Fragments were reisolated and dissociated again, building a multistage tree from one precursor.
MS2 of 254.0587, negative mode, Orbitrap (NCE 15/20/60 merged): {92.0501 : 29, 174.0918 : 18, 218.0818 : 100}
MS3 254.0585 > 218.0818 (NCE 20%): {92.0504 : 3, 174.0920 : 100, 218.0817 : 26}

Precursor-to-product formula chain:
C12H13ClNO3- -(ClH)-> C12H12NO3-
ADDUCT: [M+Cl]-
FORMULA: C12H13NO3
SMILES: c1(C(=O)O)ccc(NC(=O)C2CC2C)cc1
